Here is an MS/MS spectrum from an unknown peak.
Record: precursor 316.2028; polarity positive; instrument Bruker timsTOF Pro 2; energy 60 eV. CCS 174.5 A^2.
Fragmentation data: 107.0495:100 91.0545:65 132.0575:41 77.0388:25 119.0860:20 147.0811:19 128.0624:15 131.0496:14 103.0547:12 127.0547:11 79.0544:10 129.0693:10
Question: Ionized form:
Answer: [M+H]+
Question: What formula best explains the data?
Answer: C18H25N3O2
Question: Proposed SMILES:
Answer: CCOc1ccc(C2CCCN2CCCc2nc(C)no2)cc1
